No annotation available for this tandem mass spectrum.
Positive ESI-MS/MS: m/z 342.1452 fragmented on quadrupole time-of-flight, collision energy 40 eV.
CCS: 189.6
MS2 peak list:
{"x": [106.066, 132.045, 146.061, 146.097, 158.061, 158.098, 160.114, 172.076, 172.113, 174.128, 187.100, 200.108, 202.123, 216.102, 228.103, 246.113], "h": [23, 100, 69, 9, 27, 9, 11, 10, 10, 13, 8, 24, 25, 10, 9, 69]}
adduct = [M+H]+
neutral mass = 341.1376
formula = C18H19N3O4
groups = carboxylic acid, amide, benzene ring, pyrimidine
smiles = CC1(C)CC1(C(=O)O)C(=O)Nc1cccc(Cn2cccnc2=O)c1
